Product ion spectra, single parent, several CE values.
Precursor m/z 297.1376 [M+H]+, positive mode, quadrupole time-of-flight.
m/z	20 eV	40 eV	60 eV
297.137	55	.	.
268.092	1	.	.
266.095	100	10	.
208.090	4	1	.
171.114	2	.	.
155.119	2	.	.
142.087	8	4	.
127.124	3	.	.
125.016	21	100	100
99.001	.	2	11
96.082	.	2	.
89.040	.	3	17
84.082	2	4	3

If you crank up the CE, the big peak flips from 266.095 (C14H17ClNO2+) to 125.016 (C7H6Cl+).
Question: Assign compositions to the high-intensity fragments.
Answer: 266.095 C14H17ClNO2+; 125.016 C7H6Cl+; 89.040 C7H5+
Question: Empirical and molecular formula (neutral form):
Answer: C15H21ClN2O2
Question: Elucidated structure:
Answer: CNCC1CCCN1C(=O)COCc1ccccc1Cl
